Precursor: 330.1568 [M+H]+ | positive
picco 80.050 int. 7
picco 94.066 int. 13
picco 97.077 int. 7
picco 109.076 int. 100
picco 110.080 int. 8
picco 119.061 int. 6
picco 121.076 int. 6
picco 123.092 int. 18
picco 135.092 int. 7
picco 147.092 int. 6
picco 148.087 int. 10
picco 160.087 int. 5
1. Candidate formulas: C16H19N5O3 (+2.2 ppm), C14H16FN9 (-5.3 ppm), C11H17F2N9O (-8.8 ppm), C14H18F3N5O (+9.7 ppm); 41 CHNOPSFCl formulas within 10 ppm
2. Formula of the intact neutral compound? C16H19N5O3
3. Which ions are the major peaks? 148.087 C8H10N3+; 147.092 C9H11N2+; 135.092 C8H11N2+; 123.092 C7H11N2+; 109.076 C6H9N2+; 97.077 C5H9N2+; 94.066 C6H8N+; 80.050 C5H6N+
4. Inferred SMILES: Cc1nn(C)cc1C1OCCC1NCc1nc(-c2ccco2)no1
5. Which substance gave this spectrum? (2R,3S)-2-(1,3-dimethyl-1H-pyrazol-4-yl)-N-{[3-(furan-2-yl)-1,2,4-oxadiazol-5-yl]methyl}oxolan-3-amine
6. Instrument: Bruker timsTOF Pro 2
7. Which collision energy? 60 eV
8. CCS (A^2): 168.0
